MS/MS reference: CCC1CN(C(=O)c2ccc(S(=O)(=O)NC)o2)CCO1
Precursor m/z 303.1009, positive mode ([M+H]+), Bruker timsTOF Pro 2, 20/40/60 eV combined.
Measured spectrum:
* 68.050 -> 43,
* 72.044 -> 4,
* 78.001 -> 25,
* 95.013 -> 9,
* 96.045 -> 25,
* 98.097 -> 28,
* 111.008 -> 17,
* 124.040 -> 33,
* 188.001 -> 100,
* 190.000 -> 6,
* 231.044 -> 54,
* 232.028 -> 73,
* 249.054 -> 44,
* 261.054 -> 29,
* 285.091 -> 6,
* 303.102 -> 92
CCS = 170.2
